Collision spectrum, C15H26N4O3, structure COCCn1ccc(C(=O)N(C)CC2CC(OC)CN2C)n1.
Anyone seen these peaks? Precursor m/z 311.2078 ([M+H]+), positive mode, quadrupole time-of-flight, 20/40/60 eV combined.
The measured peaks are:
big peaks [>30%]	311.208 128.108 96.081
mid-size peaks [5-30%]	153.067 95.025 94.066 82.065 81.058
small peaks [<5%]	279.182 85.065 80.050 79.055 68.050
